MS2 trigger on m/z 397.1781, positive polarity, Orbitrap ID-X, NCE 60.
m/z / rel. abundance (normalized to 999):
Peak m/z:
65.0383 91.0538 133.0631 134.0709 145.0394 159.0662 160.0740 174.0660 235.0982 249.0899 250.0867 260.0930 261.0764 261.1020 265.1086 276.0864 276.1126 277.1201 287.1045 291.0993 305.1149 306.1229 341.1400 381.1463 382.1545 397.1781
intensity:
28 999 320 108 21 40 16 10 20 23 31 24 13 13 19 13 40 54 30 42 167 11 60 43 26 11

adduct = [M+H]+
candidate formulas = C14H28F4N2O4S (+0.6 ppm), C23H20N6O (+2.4 ppm), C9H24ClF3N10O2 (-4.1 ppm), C27H24O3 (-4.3 ppm); 57 CHNOPSFCl formulas within 5 ppm
formula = C23H20N6O
precursor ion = C23H21N6O+
diagnostic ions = 91.0538 = benzyl/tropylium
class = Benzodiazines
smiles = COc1cccc2c(NCc3ccccc3)nc(-n3c(N)nc4ccccc43)nc12
